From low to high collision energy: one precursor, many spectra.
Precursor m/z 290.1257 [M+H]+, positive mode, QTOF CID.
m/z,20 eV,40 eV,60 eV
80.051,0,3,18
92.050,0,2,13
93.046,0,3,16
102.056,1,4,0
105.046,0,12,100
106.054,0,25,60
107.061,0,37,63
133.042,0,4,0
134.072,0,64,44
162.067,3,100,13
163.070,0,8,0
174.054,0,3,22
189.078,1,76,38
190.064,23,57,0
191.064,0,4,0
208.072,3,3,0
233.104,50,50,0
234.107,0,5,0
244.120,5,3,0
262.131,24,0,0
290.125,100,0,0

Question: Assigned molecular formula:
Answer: C13H15N5O3
Question: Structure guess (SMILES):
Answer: Cc1cc(C(=O)N2CCNC(=O)C2)c2c(=O)[nH]n(C)c2n1
